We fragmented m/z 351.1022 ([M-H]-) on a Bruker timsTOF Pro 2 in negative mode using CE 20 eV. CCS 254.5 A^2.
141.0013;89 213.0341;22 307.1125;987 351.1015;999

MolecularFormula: C16H20N2O5S
Degrees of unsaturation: 8
List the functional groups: carboxylic acid, amide, sulfonamide, benzene ring, pyrrolidine
Identity: 4-[(2-{octahydrocyclopenta[c]pyrrol-2-yl}-2-oxoethyl)sulfamoyl]benzoic acid
Enter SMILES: O=C(O)c1ccc(S(=O)(=O)NCC(=O)N2CC3CCCC3C2)cc1
